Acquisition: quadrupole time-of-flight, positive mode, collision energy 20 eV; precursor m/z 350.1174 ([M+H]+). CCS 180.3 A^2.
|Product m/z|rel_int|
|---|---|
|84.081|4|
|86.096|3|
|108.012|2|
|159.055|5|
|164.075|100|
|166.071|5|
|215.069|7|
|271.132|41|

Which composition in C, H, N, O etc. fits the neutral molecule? C16H19N3O4S
What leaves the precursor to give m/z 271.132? CH3O2S
Enter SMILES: CC(C)(C)C(NS(C)(=O)=O)c1nc(-c2cc3ccccc3o2)no1
